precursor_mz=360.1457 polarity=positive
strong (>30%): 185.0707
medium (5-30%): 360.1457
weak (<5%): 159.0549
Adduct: [M+H]+
Formula: C20H17N5O2
Rdbe: 15
Smiles: Cc1c(C(=O)NCc2nccnc2-c2ccco2)cnn1-c1ccccc1
Instrument: Orbitrap ID-X
Collision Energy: NCE 20
